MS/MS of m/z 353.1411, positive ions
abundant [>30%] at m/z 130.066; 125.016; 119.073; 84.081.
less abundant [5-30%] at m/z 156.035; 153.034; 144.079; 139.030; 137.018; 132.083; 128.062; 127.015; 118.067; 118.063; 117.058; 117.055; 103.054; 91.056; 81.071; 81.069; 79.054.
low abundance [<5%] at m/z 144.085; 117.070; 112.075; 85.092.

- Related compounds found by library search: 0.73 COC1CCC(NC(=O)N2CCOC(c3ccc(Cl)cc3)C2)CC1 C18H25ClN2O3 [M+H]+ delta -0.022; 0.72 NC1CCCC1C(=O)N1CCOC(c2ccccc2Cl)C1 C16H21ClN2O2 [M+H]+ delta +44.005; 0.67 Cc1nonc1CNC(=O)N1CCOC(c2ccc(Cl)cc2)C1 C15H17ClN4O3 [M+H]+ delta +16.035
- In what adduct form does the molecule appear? [M+Na]+
- Give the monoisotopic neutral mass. 330.1514
- Formula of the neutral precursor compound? C17H22N4OS
- PRECURSOR_FORMULA: C17H22N4NaOS+
- Write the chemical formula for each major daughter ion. 118.067 C5H12NS+, 118.063 C6H9NNa+, 91.056 C7H7+, 84.081 C5H10N+, 79.054 C6H7+
- Top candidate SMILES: CCn1c(SCN2CCCCC2=O)nnc1-c1ccc(C)cc1
- Which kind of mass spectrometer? Bruker timsTOF Pro 2
- CE: 60 eV
- Collision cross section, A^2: 190.4
